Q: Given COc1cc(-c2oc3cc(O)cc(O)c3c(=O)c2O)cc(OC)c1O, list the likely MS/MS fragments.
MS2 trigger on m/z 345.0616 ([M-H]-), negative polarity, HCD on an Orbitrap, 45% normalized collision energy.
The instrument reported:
peak_mz: 345.0605; RelativeIntensity: 7; ann: C17H13O8-
peak_mz: 330.0370; RelativeIntensity: 36; ann: C16H10O8-
peak_mz: 315.0135; RelativeIntensity: 100; ann: C15H7O8-
peak_mz: 287.0187; RelativeIntensity: 16; ann: C14H7O7-
peak_mz: 259.0237; RelativeIntensity: 3
peak_mz: 151.0029; RelativeIntensity: 2; ann: C7H3O4-
